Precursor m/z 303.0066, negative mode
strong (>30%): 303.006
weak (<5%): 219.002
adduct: [M-H]-
candidate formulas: C14H9FN2OS2 (-0.5 ppm), C6H11ClF2N6S2 (-1.5 ppm), C16H13ClS2 (-2.8 ppm), C10H18Cl2O2S2 (+4.4 ppm), C13H8N2O5S (-5.0 ppm); 40 CHNOPSFCl formulas within 5 ppm
formula: C14H9FN2OS2
smiles: C(=O)(Nc1nc(-c2ccc(F)cc2)cs1)c1cccs1
instrument: Orbitrap ID-X
collision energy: 20% (normalized)
